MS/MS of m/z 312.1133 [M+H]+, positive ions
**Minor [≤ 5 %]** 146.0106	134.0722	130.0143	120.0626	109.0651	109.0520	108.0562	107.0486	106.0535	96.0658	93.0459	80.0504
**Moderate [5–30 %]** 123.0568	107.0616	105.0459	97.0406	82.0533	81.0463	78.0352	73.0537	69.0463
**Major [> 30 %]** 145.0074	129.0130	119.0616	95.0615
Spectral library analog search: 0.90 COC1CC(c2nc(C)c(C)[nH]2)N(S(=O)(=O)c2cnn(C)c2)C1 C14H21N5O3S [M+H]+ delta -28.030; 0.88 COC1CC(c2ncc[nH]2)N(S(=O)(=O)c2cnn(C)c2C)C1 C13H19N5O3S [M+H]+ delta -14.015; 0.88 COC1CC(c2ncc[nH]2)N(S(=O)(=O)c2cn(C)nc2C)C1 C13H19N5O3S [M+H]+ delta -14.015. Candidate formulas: C13H23Cl2NO3 (+1.7 ppm), C12H17N5O3S (+2.6 ppm), C6H17ClF3N7O2 (-7.8 ppm), C15H19FNO3P (-8.5 ppm); 40 CHNOPSFCl formulas within 10 ppm. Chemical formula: C12H17N5O3S. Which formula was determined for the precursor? C12H18N5O3S+. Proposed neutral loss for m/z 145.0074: C8H13N3O. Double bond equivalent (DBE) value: 7. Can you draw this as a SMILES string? COC1CC(c2ncc[nH]2)N(S(=O)(=O)c2cnn(C)c2)C1. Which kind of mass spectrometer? Bruker timsTOF Pro 2. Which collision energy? 60 eV. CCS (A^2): 165.8.
